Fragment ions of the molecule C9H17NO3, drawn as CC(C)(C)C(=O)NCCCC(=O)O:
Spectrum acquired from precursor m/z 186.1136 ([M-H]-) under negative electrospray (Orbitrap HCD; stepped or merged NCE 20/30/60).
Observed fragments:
41.9981 11 CNO-
100.0764 32 C5H10NO-
140.1078 3 C8H14NO-
142.1235 68 C8H16NO-
168.1029 4 C9H14NO2-
186.1133 100 C9H16NO3-
